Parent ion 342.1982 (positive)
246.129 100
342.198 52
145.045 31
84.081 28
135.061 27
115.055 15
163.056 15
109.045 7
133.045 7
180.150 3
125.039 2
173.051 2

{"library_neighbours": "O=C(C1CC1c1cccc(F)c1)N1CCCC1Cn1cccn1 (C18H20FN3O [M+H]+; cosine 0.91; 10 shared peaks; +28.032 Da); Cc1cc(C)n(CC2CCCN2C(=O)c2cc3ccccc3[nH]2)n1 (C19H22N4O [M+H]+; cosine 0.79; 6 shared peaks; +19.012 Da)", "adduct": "[M+H]+", "candidate_formulas": "C14H32ClN3O2S (+1.6 ppm), C17H25F2N3O2 (-1.6 ppm), C20H24FN3O (+1.7 ppm); 30 CHNOPSFCl formulas within 10 ppm", "formula": "C20H24FN3O", "name": "1-({1-[2-(4-fluorophenyl)cyclopropanecarbonyl]pyrrolidin-2-yl}methyl)-3,5-dimethyl-1H-pyrazole", "smiles": "Cc1cc(C)n(CC2CCCN2C(=O)C2CC2c2ccc(F)cc2)n1", "instrument": "Bruker timsTOF Pro 2", "collision_energy": "stepped 20/40/60 eV", "ccs": "188.1"}
